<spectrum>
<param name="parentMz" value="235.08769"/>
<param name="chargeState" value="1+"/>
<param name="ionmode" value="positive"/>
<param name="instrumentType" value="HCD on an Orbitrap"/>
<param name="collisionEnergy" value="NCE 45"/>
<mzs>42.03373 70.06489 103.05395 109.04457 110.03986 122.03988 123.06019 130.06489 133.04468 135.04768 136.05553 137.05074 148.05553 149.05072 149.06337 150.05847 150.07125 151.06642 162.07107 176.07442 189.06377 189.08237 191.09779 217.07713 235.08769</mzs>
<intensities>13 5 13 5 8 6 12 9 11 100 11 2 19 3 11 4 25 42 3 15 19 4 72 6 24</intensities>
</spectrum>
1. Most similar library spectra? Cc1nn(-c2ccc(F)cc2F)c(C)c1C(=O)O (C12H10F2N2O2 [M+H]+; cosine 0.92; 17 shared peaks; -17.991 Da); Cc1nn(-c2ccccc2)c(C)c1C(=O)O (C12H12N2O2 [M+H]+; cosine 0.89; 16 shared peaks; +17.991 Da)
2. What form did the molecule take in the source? [M+H]+
3. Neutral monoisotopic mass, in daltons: 234.0805
4. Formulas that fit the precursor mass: C12H11FN2O2 (-0.2 ppm), C9H15ClF4 (+2.4 ppm), C7H14F4N2S (-4.1 ppm); 7 CHNOPSFCl formulas within 5 ppm
5. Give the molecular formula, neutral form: C12H11FN2O2
6. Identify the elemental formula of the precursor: C12H12FN2O2+
7. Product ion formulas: 217.07713 C12H10FN2O+; 191.09779 C11H12FN2+; 189.08237 C11H10FN2+; 176.07442 C10H9FN2+; 109.04457 C7H6F+
8. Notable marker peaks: 109.04457 = fluorobenzyl
9. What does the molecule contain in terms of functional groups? carboxylic acid, benzene ring, pyrazole, aryl fluoride
10. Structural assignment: O=C(O)c1c(C)nn(-c2ccc(F)cc2)c1C
11. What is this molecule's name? 1-(4-fluorophenyl)-3,5-dimethyl-1H-pyrazole-4-carboxylic acid
